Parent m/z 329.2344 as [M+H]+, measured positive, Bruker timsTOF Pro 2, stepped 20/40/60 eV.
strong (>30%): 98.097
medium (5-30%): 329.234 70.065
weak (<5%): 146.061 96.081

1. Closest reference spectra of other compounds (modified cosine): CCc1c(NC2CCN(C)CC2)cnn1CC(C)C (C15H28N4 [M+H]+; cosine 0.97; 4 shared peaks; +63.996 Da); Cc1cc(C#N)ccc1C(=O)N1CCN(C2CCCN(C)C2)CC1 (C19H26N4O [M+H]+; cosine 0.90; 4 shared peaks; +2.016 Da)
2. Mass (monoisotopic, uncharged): 328.2263
3. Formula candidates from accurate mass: C16H29FN4O2 (-1.0 ppm), C19H28N4O (+2.5 ppm), C14H28F4N4 (+6.4 ppm), C12H25FN10 (+7.2 ppm); 13 CHNOPSFCl formulas within 10 ppm
4. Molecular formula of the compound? C19H28N4O
5. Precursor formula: C19H29N4O+
6. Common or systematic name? 2-methoxy-5-{[4-(1-methylpiperidin-3-yl)piperazin-1-yl]methyl}benzonitrile
7. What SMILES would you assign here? COc1ccc(CN2CCN(C3CCCN(C)C3)CC2)cc1C#N
